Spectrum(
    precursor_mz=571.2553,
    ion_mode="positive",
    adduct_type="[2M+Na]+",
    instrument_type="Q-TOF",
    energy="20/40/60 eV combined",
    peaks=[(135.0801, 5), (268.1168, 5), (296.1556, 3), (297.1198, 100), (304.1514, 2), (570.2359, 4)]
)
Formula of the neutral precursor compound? C15H18N2O3. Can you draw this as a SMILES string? CC(=CCn1c(-c2ccccc2C)noc1=O)COC. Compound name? 4-(4-methoxy-3-methylbut-2-en-1-yl)-3-(2-methylphenyl)-4,5-dihydro-1,2,4-oxadiazol-5-one.
